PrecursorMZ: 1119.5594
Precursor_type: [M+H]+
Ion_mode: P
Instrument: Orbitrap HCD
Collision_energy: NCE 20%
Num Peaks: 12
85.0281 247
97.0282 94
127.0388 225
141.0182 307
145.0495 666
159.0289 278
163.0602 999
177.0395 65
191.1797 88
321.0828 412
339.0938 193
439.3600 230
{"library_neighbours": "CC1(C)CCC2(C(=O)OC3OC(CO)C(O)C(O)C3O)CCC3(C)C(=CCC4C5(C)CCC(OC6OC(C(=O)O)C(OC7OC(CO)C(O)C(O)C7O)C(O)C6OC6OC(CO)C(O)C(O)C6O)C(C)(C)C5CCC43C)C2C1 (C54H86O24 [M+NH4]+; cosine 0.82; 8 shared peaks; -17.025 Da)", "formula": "C54H86O24", "fragments": "177.0395 C6H9O6+; 163.0602 C6H11O5+; 159.0289 C6H7O5+; 145.0495 C6H9O4+; 141.0182 C6H5O4+; 127.0388 C6H7O3+; 97.0282 C5H5O2+; 85.0281 C4H5O2+", "class": "Prenol lipids / Terpene glycosides", "smiles": "CC1(C)C(OC2OC(C(=O)O)C(OC3OC(CO)C(O)C(O)C3O)C(OC3OC(CO)C(O)C(O)C3O)C2O)CCC2(C)C1CCC1(C)C2CC=C2C3CC(C)(C)CCC3(C(=O)OC3OC(CO)C(O)C(O)C3O)CCC21C"}
